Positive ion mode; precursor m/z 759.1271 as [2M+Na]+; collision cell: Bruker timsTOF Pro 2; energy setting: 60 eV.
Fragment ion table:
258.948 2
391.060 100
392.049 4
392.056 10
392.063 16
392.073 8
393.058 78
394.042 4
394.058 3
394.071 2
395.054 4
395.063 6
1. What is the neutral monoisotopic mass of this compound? 368.0694
2. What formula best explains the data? C17H18Cl2N2O3
3. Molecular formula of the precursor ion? C34H36Cl4N4NaO6+
4. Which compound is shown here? 2-(5,6-dichloro-1,3-dioxo-2,3-dihydro-1H-isoindol-2-yl)-N-(4-methylcyclohexyl)acetamide
5. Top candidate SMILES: O=C1c2cc(Cl)c(Cl)cc2C(=O)N1CC(=O)NC1CCC(C)CC1
